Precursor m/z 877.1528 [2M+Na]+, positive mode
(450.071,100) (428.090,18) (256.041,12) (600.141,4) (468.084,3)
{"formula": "C18H16F3N3O4S", "instrument": "Bruker timsTOF Pro 2", "collision_energy": "20 eV", "ccs": "255.4"}
